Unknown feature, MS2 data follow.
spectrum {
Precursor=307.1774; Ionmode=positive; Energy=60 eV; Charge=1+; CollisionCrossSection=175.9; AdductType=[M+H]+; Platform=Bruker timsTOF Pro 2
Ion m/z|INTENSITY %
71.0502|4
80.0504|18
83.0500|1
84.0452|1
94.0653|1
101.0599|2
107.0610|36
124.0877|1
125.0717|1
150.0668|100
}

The [M+H]+ assignment implies a neutral mass of 307.1774 - 1.0073 = 306.1701 Da.
16 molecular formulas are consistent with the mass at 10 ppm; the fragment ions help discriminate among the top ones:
C12H23FN4O4 -0.7 ppm, 100%
C15H22N4O3 +3.0 ppm, 100%
C13H19FN8 -5.1 ppm, 94%
C15H22F4N2 -5.8 ppm, 93%
Tie-break: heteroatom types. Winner C15H22N4O3 (+3.0 ppm, RDBE 7); runner-up C12H23FN4O4 needs more element kinds.
Assigned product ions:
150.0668 C7H8N3O+, loss of C8H15NO2
107.0610 C6H7N2+, loss of C9H16N2O3
80.0504 C5H6N+, loss of C10H17N3O3
71.0502 C4H7O+, loss of C11H16N4O2
Output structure Cc1cc(NC(=O)N2CC(C)OC3(CCOC3)C2)nnc1C, formula C15H22N4O3.
